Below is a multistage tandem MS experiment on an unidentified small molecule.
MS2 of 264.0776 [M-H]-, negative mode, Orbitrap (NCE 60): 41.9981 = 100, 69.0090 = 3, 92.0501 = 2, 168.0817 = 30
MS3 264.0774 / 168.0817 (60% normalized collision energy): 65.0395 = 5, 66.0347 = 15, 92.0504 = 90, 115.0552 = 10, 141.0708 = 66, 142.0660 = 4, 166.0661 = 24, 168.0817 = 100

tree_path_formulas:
C15H10N3O2-, minus C3N2O2 gives C12H10N-
Anyone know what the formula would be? C15H11N3O2. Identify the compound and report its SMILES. N#CC(=NO)C(=O)Nc1ccc(-c2ccccc2)cc1. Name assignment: DHODH-IN-11.
